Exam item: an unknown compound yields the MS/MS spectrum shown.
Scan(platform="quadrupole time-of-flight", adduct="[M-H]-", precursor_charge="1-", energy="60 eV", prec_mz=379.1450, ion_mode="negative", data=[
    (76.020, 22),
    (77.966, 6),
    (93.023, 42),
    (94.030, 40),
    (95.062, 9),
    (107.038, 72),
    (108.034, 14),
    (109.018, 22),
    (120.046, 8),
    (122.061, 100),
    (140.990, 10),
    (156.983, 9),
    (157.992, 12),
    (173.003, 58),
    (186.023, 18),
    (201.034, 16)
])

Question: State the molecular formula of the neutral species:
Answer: C17H24N4O4S
Question: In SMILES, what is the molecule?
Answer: CCOc1ccc(S(=O)(=O)NC2CCCOC2c2cnn(CC)c2)cn1
